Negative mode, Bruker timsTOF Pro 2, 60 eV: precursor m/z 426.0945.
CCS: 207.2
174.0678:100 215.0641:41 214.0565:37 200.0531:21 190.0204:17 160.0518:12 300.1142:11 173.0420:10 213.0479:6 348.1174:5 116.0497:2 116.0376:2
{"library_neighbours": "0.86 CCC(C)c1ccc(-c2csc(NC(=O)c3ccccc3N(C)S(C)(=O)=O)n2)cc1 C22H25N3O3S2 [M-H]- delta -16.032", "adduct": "[M-H]-", "neutral_mass": "427.1024", "candidate_formulas": "C21H21N3O3S2 (-1.5 ppm), C13H23ClFN7O2S2 (-2.2 ppm), C13H23Cl2F4N5S (+7.1 ppm), C13H17ClF3N7O4 (+8.2 ppm); 240 CHNOPSFCl formulas within 10 ppm", "formula": "C21H21N3O3S2", "smiles": "CN(c1ccccc1C(=O)Nc1nc(-c2ccc3c(c2)CCC3)cs1)S(C)(=O)=O"}
